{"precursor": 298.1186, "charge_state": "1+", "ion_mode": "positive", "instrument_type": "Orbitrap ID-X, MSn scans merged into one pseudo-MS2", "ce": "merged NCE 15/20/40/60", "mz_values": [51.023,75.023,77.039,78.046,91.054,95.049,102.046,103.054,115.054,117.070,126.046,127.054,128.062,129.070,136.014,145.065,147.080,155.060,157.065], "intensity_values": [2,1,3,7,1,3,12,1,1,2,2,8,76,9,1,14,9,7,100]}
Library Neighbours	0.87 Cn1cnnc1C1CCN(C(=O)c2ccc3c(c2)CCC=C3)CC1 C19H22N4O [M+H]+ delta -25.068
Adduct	[M+H]+
Formula	C16H15N3O3
Fragments	157.065 C11H9O+; 145.065 C10H9O+; 129.070 C10H9+; 128.062 C10H8+; 127.054 C10H7+; 102.046 C8H6+; 78.046 C6H6+; 77.039 C6H5+
Smiles	COC(=O)c1[nH]ncc1NC(=O)c1ccc2c(c1)CCC=C2
